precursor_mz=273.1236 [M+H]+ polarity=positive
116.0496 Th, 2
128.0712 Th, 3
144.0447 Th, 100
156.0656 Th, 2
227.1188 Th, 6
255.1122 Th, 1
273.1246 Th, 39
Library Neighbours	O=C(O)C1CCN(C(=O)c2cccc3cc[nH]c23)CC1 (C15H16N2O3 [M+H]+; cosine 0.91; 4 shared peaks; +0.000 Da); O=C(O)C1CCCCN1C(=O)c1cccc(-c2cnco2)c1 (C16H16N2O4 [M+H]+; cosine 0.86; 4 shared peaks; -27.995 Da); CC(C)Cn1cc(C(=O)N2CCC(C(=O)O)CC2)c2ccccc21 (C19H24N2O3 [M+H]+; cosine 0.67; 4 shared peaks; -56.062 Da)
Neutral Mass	272.1161
Candidate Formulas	C15H16N2O3 (+0.8 ppm), C13H18F2N2S (+1.6 ppm), C11H20F3O2P (+3.8 ppm), C8H13FN8O2 (+6.5 ppm), C13H15F3N2O (+9.8 ppm); 28 CHNOPSFCl formulas within 10 ppm
Formula	C15H16N2O3
Neutral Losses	CH2O2 (formic acid (or H2O + CO)) to 227.1188
Smiles	CC1(C(=O)O)CCN(C(=O)c2ccc3[nH]ccc3c2)C1
Name	1-(1H-indole-5-carbonyl)-3-methylpyrrolidine-3-carboxylic acid
Instrument	Bruker timsTOF Pro 2
Collision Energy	20 eV
Ccs	161.8
